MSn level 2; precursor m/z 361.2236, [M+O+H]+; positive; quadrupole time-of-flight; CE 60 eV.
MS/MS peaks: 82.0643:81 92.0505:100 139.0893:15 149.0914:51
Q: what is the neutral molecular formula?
C19H28N4O2
Q: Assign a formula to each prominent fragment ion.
92.0505 C6H6N+, 82.0643 C5H8N+
Anyone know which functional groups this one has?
amide, lactam, tertiary amine, aniline nitrogen, benzene ring, piperidine
Resolved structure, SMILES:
CN1CCC(Nc2ccccc2NC(=O)C2CCCCC(=O)N2)CC1
Putative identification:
N-{2-[(1-methylpiperidin-4-yl)amino]phenyl}-7-oxoazepane-2-carboxamide
